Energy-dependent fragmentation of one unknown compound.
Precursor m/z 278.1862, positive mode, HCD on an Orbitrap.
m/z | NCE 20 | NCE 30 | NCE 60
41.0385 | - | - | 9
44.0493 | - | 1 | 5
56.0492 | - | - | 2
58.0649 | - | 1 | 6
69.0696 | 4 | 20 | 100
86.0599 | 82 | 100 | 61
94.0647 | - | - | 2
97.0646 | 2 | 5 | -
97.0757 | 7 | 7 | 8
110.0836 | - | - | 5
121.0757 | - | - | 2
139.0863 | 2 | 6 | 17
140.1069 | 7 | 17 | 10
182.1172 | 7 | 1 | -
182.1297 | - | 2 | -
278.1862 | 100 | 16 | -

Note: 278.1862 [C15H24N3O2+] is the top peak at low CE, replaced by 69.0696 [C5H9+] once the energy is high.
Question: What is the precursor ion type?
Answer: [M+H]+
Question: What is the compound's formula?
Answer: C15H23N3O2
Question: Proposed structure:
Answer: C1CCCC1C(=O)N1CCOCC1c1c(C)n[nH]c1C
